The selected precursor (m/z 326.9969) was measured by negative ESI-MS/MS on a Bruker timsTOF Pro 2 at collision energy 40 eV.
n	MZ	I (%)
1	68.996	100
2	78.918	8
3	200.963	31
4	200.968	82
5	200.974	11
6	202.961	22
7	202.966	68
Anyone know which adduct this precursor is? [M-H]-
Which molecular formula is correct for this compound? C10H12BrF3N2O2
What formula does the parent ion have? C10H11BrF3N2O2-
If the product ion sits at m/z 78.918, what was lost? C10H11F3N2O2
Identify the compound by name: 4-bromo-1-methyl-N-(4,4,4-trifluoro-3-hydroxybutyl)-1H-pyrrole-2-carboxamide
Any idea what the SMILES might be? Cn1cc(Br)cc1C(=O)NCCC(O)C(F)(F)F
